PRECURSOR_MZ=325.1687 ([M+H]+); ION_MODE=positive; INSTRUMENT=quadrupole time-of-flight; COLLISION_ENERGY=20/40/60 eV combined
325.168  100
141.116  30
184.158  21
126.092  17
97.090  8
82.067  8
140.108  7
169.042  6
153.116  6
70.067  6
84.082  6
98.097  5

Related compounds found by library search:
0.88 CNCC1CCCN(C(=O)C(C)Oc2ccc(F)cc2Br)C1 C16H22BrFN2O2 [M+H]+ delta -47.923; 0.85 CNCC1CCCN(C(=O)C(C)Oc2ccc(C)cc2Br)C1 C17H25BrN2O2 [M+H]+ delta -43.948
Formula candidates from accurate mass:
C17H25ClN2O2 (+3.0 ppm), C14H25FO7 (+9.2 ppm), C22H25Cl (-9.4 ppm); 33 CHNOPSFCl formulas within 10 ppm
Based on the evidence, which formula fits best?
C17H25ClN2O2
What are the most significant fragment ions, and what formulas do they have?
184.158 C10H20N2O+; 141.116 C8H15NO+; 126.092 C7H12NO+; 97.090 C6H11N+; 82.067 C5H8N+
Annotation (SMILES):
CNCC1CCCN(C(=O)C(C)Oc2ccc(Cl)cc2C)C1
